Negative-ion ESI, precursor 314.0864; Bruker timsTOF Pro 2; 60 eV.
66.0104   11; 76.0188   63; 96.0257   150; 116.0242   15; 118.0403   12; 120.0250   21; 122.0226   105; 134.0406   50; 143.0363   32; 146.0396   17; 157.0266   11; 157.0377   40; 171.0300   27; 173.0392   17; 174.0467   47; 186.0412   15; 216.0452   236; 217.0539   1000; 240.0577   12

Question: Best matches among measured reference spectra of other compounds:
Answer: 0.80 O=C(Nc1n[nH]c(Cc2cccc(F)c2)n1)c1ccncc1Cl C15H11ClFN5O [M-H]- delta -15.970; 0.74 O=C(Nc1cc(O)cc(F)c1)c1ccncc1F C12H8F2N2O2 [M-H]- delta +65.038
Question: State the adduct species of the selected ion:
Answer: [M-H]-
Question: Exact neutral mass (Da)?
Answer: 315.0932
Question: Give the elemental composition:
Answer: C15H11F2N5O
Question: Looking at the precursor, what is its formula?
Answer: C15H10F2N5O-
Question: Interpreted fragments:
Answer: 217.0539 C10H6FN4O-; 174.0467 C9H5FN3-; 122.0226 C4H2N4O-; 96.0257 C5H3FN-; 76.0188 C5H2N-
Question: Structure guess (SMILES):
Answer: c1(Cc2ccc(F)cc2)nnc(NC(=O)c2ccncc2F)[nH]1
